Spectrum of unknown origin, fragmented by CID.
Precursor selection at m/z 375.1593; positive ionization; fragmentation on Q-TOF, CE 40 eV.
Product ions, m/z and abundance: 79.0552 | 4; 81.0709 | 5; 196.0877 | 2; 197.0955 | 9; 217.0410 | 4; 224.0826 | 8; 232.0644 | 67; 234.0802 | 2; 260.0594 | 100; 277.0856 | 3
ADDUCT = [M+H]+
FORMULA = C19H23ClN4O2
SMILES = Cc1cc(C)nc(Nc2ccc(Cl)c(C(=O)NCCC3CC(O)C3)c2)n1
